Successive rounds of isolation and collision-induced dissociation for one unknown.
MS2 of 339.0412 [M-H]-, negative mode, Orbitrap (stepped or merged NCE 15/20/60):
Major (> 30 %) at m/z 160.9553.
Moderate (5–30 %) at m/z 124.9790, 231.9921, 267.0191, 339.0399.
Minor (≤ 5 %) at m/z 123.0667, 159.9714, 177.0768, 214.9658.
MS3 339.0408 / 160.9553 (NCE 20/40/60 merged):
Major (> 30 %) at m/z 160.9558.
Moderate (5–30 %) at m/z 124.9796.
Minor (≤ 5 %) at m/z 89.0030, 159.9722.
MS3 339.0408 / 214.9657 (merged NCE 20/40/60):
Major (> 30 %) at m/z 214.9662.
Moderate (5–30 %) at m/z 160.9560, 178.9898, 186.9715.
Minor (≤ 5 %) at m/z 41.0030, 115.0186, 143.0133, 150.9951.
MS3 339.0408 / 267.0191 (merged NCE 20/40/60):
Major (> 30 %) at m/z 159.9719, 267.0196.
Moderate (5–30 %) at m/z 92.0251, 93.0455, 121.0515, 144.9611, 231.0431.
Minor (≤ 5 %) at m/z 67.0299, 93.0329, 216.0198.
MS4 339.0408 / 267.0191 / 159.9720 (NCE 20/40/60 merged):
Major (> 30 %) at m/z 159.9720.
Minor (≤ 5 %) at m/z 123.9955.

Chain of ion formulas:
C14H13Cl2N4O2-, minus C3H4O2 gives C11H9Cl2N4-
Formula	C14H14Cl2N4O2
Smiles	CC(Oc1cc(Cl)ccc1Cl)C(=O)NN=Cc1ccnn1C
